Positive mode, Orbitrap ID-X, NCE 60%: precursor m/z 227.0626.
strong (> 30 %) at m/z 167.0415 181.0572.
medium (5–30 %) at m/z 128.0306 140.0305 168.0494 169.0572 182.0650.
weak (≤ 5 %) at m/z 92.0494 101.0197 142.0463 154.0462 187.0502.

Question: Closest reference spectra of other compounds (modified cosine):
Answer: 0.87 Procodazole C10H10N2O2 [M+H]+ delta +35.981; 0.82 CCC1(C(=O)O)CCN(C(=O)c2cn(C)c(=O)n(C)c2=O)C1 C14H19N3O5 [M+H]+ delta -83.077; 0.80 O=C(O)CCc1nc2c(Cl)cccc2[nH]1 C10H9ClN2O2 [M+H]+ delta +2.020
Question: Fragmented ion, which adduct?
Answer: [M+H]+
Question: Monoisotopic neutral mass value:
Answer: 226.0554
Question: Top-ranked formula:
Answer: C10H8F2N2O2
Question: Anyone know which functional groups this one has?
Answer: carboxylic acid; benzene ring; imidazole; aryl fluoride
Question: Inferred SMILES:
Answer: Cc1nc2cc(F)c(F)cc2n1CC(=O)O
Question: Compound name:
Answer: 2-(5,6-difluoro-2-methyl-1H-1,3-benzodiazol-1-yl)acetic acid
